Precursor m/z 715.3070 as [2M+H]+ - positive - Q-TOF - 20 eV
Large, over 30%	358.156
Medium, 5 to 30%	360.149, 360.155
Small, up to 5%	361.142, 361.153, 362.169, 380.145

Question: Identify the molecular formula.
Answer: C21H24ClNO2
Question: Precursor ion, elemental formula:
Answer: C42H49Cl2N2O4+
Question: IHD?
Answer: 10
